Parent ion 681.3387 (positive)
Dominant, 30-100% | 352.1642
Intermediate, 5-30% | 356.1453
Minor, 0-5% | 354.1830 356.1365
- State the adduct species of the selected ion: [2M+Na]+
- Composition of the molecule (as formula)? C18H23N3O3
- Write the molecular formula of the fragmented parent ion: C36H46N6NaO6+
- Assigned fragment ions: 352.1642 C18H23N3NaO3+
- MS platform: Bruker timsTOF Pro 2
- CE: 40 eV
- CCS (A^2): 264.9
